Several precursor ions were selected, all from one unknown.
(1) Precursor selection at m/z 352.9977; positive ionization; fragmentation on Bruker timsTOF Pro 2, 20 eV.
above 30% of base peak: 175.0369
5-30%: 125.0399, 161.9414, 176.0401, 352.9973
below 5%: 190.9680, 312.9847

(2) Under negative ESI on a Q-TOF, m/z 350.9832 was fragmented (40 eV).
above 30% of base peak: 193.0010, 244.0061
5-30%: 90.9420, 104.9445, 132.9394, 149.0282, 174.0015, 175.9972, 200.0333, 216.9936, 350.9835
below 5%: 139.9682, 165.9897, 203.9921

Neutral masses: 351.9904 from 352.9977 as [M+H]+, 351.9905 from 350.9832 as [M-H]-.
FORMULA	C12H8ClF3N2O3S
FRAGMENTS	from the [M+H]+ precursor, 312.9847 C12H7ClFN2O3S+; 190.9680 C5H4ClN2O2S+; 175.0369 C8H6F3O+; 161.9414 C4HClNO2S+; 125.0399 C7H6FO+
SMILES	O=C(NCc1ccc(OC(F)F)c(F)c1)c1snc(O)c1Cl
